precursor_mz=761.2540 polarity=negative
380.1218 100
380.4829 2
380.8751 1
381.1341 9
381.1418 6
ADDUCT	[2M-H]-
FORMULA	C18H18F3N3O3
INSTRUMENT	Bruker timsTOF Pro 2
COLLISION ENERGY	20 eV
CCS	271.7
